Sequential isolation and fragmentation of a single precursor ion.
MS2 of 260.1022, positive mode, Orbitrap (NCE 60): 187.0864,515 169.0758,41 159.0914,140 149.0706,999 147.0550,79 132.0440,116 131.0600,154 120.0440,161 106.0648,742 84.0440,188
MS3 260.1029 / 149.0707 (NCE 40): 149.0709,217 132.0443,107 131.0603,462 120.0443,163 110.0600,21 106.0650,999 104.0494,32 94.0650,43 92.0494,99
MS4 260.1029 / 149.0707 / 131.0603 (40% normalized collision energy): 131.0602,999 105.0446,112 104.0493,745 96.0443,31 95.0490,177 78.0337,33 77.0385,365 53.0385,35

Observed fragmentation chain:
C13H14N3O3+, minus C5H5NO2 gives C8H9N2O+, minus H2O gives C8H7N2+
ADDUCT: [M+H]+
FORMULA: C13H13N3O3
SMILES: Nc1ccc2c(c1)C(=O)N(C1CCC(=O)NC1=O)C2
